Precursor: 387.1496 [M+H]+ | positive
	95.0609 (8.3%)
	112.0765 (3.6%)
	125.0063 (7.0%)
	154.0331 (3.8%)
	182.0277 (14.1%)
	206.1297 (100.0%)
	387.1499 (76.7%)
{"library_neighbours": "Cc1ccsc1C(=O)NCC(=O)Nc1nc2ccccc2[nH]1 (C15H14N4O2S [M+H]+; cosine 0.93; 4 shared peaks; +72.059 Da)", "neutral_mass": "386.1413", "candidate_formulas": "C19H22N4O3S (+2.8 ppm), C10H27N8O2PS2 (-3.3 ppm), C17H24FN2O5P (+4.2 ppm), C12H16F6N8 (+5.5 ppm); 120 CHNOPSFCl formulas within 10 ppm", "formula": "C19H22N4O3S", "groups": "amide, pyridine, piperidine, thiophene", "smiles": "Cc1ccc(C(=O)NCC(=O)N2CCC(C(=O)Nc3ccncc3)CC2)s1", "instrument": "Bruker timsTOF Pro 2", "collision_energy": "20 eV", "ccs": "191.3"}
